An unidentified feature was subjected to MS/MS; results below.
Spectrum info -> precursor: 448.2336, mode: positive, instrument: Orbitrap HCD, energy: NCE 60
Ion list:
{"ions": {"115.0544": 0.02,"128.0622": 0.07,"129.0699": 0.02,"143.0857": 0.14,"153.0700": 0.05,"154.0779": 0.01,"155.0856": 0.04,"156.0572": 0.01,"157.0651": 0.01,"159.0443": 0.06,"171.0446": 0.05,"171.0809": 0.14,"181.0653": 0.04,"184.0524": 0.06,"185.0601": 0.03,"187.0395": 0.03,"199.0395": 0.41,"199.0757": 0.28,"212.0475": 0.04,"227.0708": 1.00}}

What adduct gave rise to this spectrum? [M+NH4]+. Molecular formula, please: C24H30O7. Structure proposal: CC(C)CC(=O)OC1c2c(ccc3ccc(=O)oc23)OC1C(C)(C)OC(=O)CC(C)C. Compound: Athamantin. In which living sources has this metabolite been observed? Peucedanum oreoselinum, Oreoselinum nigrum.
